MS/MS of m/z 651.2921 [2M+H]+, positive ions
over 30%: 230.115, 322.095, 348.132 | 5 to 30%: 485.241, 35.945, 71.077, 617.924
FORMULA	C18H19N3O3
RDBE	11
INSTRUMENT	Bruker timsTOF Pro 2
COLLISION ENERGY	60 eV
CCS	236.7
